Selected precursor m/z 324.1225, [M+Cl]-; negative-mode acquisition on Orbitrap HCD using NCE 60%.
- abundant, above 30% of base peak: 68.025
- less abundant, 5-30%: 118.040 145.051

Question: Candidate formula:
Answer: C14H19N5O2
Question: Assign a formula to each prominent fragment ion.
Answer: 68.025 C2H2N3-
Question: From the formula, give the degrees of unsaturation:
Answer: 8
Question: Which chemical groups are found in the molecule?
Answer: amide, alcohol, pyridine
Question: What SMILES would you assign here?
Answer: CC(C)(O)C(C)(C)NC(=O)c1ccc(-n2cncn2)nc1
